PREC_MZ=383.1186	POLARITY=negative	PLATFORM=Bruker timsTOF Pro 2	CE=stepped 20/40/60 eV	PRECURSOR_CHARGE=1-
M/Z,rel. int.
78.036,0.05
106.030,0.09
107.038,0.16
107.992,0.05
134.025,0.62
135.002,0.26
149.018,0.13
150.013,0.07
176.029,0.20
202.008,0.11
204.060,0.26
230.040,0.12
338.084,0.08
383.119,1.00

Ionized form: [M-H]-. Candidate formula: C19H20N4O3S. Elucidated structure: COCOc1ccc(NC(=O)C2CCCN2c2ncnc3sccc23)cc1.
